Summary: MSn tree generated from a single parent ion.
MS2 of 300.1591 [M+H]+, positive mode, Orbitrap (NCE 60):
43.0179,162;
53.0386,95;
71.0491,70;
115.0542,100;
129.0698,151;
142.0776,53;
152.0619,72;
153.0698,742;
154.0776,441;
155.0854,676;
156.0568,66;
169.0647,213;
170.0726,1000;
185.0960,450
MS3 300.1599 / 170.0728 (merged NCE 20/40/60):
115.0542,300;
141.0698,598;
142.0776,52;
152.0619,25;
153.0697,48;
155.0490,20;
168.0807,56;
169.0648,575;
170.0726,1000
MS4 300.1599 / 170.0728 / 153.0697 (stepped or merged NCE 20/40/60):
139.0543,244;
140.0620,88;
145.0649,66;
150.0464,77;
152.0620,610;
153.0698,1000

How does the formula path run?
C18H22NO3+, minus C6H12NO2 gives C12H10O+, minus HO gives C12H9+
formula	C18H21NO3
smiles	O(C)c1ccc2ccccc2c1CCNC(=O)C1CC(O)C1
